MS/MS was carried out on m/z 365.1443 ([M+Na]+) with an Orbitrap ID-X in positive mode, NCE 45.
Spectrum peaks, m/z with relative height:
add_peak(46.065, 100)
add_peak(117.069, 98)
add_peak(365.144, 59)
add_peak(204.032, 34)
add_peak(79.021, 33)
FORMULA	C17H21F3N2O2
FRAGMENTS	46.065 C2H8N+
GROUPS	lactam, alcohol, tertiary amine, benzene ring, piperidine, trifluoromethyl
SMILES	CC1(O)CCCN(C2CCN(c3ccccc3C(F)(F)F)C2=O)C1
